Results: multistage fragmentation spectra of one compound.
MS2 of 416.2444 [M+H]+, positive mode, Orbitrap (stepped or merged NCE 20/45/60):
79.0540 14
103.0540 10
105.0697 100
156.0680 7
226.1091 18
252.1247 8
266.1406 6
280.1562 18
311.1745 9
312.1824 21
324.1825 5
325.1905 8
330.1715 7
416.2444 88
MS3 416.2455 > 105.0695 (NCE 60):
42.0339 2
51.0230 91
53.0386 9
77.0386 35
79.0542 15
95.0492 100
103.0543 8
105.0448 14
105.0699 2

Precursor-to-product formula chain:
C25H30N5O+ -(C17H21N5O)-> C8H9+
formula	C25H29N5O
smiles	COCC1CCN(c2nnc(-c3cn(C)c4ccccc34)n2CCc2ccccc2)C1
